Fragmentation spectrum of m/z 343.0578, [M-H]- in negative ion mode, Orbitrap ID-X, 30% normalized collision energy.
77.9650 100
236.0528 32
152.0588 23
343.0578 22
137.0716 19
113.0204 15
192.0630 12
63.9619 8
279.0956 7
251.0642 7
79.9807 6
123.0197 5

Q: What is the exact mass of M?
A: 344.0642
Q: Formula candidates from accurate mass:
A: C11H9N10O2P (+0.9 ppm), C8H13F5N2O7 (+2.3 ppm), C14H14F2N2O4S (+2.4 ppm); 61 CHNOPSFCl formulas within 5 ppm
Q: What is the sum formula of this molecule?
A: C14H14F2N2O4S
Q: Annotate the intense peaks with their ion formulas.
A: 236.0528 C12H8F2NO2-; 152.0588 C7H8N2O2-; 137.0716 C7H9N2O-; 113.0204 C6H3F2-; 77.9650 NO2S-
Q: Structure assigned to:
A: 3,5-DIFLUOROBENZYL 2-ETHYL-5-METHYL-2H-1,2,6-THIADIAZINE-4-CARBOXYLATE 1,1-DIOXIDE
Q: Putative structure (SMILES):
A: c1c(F)cc(F)cc1COC(=O)C1=CN(CC)S(=O)(=O)N=C1C
